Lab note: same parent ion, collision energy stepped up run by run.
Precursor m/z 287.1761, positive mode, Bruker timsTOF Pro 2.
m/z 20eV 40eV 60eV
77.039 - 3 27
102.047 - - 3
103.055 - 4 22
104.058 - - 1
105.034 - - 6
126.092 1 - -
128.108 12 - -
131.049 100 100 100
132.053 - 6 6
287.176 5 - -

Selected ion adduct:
[M+H]+
What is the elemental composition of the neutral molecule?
C17H22N2O2
Any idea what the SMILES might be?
c1ccc2oc(CNCC3CN(C4CC4)CCO3)cc2c1
